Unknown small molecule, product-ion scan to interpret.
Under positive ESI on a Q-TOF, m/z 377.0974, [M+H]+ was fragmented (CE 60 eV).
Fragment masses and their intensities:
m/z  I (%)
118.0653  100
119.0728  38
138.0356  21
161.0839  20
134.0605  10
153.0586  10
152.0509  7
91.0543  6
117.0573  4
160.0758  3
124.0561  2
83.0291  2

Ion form [M+H]+; neutral M computed as 377.0974 - 1.0073 = 376.0901.
10 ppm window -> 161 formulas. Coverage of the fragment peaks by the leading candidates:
C19H13FN6S -1.4 ppm, 100%
C16H11F3N6O2 +1.5 ppm, 100%
C13H12F4N6O3 -1.5 ppm, 100%
C18H17FN2O4S +2.2 ppm, 100%
Tie-break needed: C18H17FN2O4S = C19H13FN6S on fragment coverage. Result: C18H17FN2O4S (+2.2 ppm, RDBE 11).
Top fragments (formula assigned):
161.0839 C10H11NO+, loss of C8H7FNO3S
152.0509 C8H7FNO+, loss of C10H11NO3S
138.0356 C7H5FNO+, loss of C11H13NO3S
134.0605 C8H8NO+, loss of C10H10FNO3S
119.0728 C8H9N+, loss of C10H9FNO4S
118.0653 C8H8N+, loss of C10H10FNO4S
91.0543 C7H7+, loss of C11H11FN2O4S; benzyl/tropylium
Bond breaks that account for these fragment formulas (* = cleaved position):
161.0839 *c1ccc2c(c1)CCN2C(C)=O
152.0509 *N1CCOc2cccc(F)c21
134.0605 *c1cccc2c1N(*)CCO2
119.0728 *c1ccc2c(c1)CCN2*
Best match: 1-{5-[(5-fluoro-3,4-dihydro-2H-1,4-benzoxazin-4-yl)sulfonyl]-2,3-dihydro-1H-indol-1-yl}ethan-1-one (C18H17FN2O4S), SMILES CC(=O)N1CCc2cc(S(=O)(=O)N3CCOc4cccc(F)c43)ccc21
